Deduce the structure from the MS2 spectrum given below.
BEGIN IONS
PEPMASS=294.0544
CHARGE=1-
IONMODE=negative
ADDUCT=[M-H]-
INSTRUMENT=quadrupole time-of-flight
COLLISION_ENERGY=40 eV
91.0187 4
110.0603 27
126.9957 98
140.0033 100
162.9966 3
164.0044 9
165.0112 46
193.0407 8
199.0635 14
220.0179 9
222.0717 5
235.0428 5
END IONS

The [M-H]- assignment implies a neutral mass of 294.0544 + 1.0073 = 295.0617 Da.
Formula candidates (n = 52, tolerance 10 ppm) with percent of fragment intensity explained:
C14H14ClNO4 +1.8 ppm, 100%
C13H14NO5P +2.4 ppm, 100%
C11H16F2NO2PS +3.2 ppm, 100%
C10H12F3N3O2S +4.9 ppm, 99%
Fragments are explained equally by C14H14ClNO4 and C13H14NO5P; identified formula C14H14ClNO4 (+1.8 ppm, RDBE 8).
Given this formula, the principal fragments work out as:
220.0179 C11H7ClNO2-, loss of C3H6O2 (methyl acetate or propionic acid)
199.0635 C12H9NO2-, loss of C2H4ClO2
165.0112 C9H6ClO-, loss of C5H7NO3
164.0044 C9H5ClO-, loss of C5H8NO3
140.0033 C7H5ClO-, loss of C7H8NO3
126.9957 C6H4ClO-, loss of C8H9NO3
110.0603 C6H8NO-, loss of C8H5ClO3
Possible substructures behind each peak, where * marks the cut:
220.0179 *N(C)C(=O)C1=Cc2cc(Cl)ccc2OC1
165.0112 *C1=Cc2cc(Cl)ccc2OC1
164.0044 *C1=Cc2cc(Cl)ccc2OC1
140.0033 *COc1ccc(Cl)cc1*
Everything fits CC(C(=O)O)N(C)C(=O)C1=Cc2cc(Cl)ccc2OC1, a C14H14ClNO4 molecule.
